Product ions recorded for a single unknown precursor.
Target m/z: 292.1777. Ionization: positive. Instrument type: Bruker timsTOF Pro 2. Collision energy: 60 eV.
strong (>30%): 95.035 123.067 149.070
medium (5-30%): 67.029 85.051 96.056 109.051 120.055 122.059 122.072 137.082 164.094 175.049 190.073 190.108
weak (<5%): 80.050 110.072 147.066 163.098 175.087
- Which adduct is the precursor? [M+H]+
- What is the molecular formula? C14H21N5O2
- Connectivity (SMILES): n12ncnc1nc(CC)cc2NC(C)C(C)C(=O)OCC
